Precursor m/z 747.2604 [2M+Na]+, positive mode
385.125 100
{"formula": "C18H17F3N4O", "precursor_ion": "C36H34F6N8NaO2+", "instrument": "Bruker timsTOF Pro 2", "collision_energy": "20 eV", "ccs": "258.7"}
